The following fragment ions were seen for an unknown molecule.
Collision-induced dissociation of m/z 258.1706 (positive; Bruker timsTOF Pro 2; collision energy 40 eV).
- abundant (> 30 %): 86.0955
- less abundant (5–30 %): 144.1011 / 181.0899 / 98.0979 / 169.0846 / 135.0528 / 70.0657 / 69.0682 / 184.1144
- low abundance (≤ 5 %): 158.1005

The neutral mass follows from [M+H]+ as 258.1706 - 1.0073 = 257.1633 Da.
Mass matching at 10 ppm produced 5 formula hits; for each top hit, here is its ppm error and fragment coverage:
C13H23NO4 +2.4 ppm, 84%
C14H19N5 -2.8 ppm, 77%
C11H20FN5O -7.3 ppm, 79%
C14H24FNS +7.7 ppm, 73%
C13H24ClN3 -9.9 ppm, 64%
A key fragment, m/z 169.0846, matches C9H13O3+ derived from C13H23NO4 and has no counterpart in C11H20FN5O.
Fragments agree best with C13H23NO4, which has 3 rings plus double bonds and a +2.4 ppm error.
MS2 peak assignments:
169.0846 C9H13O3+, loss of C4H11NO
144.1011 C7H14NO2+, loss of C6H10O2
98.0979 C6H12N+, loss of C7H12O4
86.0955 C5H12N+, loss of C8H12O4
70.0657 C4H8N+, loss of C9H16O4
69.0682 C5H9+, loss of C8H15NO4
Interpreted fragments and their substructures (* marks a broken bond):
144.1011 *NC(=O)COC1CCCC1
86.0955 *NC(*)C(C)(C)C
69.0682 *C1CCCC1
Solution: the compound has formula C13H23NO4 and SMILES CC(C)(C)C(NC(=O)COC1CCCC1)C(=O)O.
